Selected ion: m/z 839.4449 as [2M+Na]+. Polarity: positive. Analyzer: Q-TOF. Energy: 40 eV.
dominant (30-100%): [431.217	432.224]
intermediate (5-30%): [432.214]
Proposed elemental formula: C22H28N6O2. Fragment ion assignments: 431.217 C22H28N6NaO2+.
